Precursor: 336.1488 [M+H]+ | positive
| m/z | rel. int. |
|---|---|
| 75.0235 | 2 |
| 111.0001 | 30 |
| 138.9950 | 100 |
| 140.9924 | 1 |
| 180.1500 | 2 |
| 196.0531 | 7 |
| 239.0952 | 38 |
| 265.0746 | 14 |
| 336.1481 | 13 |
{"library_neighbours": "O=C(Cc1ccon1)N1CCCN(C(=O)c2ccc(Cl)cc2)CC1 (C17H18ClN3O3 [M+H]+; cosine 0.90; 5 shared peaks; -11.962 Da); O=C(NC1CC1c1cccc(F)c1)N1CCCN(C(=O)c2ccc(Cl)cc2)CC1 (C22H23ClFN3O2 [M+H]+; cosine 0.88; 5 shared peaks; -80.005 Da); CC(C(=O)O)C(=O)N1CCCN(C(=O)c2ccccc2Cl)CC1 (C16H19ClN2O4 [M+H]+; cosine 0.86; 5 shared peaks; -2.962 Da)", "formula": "C17H22ClN3O2", "fragments": "265.0746 C13H14ClN2O2+; 239.0952 C12H16ClN2O+; 196.0531 C10H11ClNO+; 138.9950 C7H4ClO+; 111.0001 C6H4Cl+", "groups": "amide; urea; benzene ring; aryl chloride", "smiles": "C=C(C)CNC(=O)N1CCCN(C(=O)c2ccc(Cl)cc2)CC1", "instrument": "Bruker timsTOF Pro 2", "collision_energy": "stepped 20/40/60 eV"}
